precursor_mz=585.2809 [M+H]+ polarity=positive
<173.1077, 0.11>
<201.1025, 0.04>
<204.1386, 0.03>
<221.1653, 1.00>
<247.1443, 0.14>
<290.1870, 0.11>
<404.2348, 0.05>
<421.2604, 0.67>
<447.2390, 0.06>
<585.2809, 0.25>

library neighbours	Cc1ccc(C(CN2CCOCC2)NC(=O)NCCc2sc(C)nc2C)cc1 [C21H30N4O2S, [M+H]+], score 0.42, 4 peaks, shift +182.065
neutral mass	584.2747
formula	C32H36N6O5
rdbe	18
smiles	COc1ccc(C2(CNC(=O)C(C)(Cc3c[nH]c4ccccc34)NC(=O)Nc3ccc([N+](=O)[O-])cc3)CCCCC2)nc1
instrument	Orbitrap ID-X
collision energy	NCE 20
